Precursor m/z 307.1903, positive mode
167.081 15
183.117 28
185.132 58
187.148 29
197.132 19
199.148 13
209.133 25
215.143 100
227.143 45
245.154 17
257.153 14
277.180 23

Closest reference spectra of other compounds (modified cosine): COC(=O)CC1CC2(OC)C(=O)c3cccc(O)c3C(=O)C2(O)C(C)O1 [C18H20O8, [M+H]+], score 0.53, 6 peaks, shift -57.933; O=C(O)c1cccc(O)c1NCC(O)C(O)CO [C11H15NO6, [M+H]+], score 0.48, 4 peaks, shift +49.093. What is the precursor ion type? [M+H]+. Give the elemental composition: C18H26O4. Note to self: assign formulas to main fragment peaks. 277.180 C17H25O3+, 245.154 C16H21O2+, 227.143 C16H19O+, 215.143 C15H19O+, 197.132 C15H17+, 187.148 C14H19+, 185.132 C14H17+, 183.117 C14H15+. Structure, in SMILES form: COC(=O)CCC1(C)C(C)=CC(=O)C23COCC2CCCC13. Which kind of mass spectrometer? Orbitrap ID-X. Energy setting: NCE 30.
